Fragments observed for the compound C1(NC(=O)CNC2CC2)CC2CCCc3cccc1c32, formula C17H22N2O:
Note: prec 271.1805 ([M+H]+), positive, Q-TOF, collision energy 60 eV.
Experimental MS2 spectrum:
# TALL, > 30 %
115.0553,128.0624,129.0705,141.0712,142.0784
# MEDIUM, 5–30 %
91.0536,116.0644,127.0552,157.1017
# SHORT, ≤ 5 %
154.0800,155.0883,167.0869
CCS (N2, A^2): 174.4
